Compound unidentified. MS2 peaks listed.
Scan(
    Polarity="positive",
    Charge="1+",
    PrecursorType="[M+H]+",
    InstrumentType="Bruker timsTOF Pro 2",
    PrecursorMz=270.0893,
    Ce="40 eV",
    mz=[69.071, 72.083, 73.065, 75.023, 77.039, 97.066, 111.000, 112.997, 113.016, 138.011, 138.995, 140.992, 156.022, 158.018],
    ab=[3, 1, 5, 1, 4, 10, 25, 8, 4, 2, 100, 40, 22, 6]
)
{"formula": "C13H16ClNO3", "smiles": "CCC(C)(CC(=O)O)NC(=O)c1ccccc1Cl"}
